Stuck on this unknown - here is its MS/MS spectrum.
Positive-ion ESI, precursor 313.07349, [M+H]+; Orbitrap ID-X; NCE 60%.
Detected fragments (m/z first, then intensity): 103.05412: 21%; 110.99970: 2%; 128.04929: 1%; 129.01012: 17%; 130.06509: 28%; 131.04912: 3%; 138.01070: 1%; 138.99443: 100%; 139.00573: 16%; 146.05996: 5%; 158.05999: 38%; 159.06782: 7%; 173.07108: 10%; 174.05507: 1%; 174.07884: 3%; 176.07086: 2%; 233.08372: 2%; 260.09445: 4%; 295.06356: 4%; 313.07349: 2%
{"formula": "C17H13ClN2O2", "smiles": "O=C(NCc1cncc(-c2ccco2)c1)c1cccc(Cl)c1"}
